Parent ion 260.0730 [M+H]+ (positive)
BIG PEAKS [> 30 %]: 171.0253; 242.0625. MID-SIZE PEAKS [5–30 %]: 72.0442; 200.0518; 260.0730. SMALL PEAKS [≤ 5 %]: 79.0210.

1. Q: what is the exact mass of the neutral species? 259.0656
2. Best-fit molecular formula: C11H11F2NO4
3. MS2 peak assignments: 242.0625 C11H10F2NO3+; 200.0518 C9H8F2NO2+; 171.0253 C8H5F2O2+
4. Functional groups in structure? carboxylic acid; amide; benzene ring
5. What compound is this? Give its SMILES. O=C(O)CCNC(=O)c1cccc(OC(F)F)c1
6. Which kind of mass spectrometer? Orbitrap ID-X
7. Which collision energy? 15% (normalized)
